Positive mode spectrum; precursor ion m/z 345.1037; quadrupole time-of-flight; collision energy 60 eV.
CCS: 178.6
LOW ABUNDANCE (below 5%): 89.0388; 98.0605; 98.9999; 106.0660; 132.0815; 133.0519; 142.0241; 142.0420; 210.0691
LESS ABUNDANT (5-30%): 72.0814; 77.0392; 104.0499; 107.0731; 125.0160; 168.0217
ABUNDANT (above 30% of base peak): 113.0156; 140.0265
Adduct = [M+H]+
Formula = C15H21ClN2O3S
Groups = amide; sulfonamide; benzene ring; pyrrolidine; aryl chloride
Smiles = Cc1ccc(Cl)c(NC(=O)CCCS(=O)(=O)N2CCCC2)c1
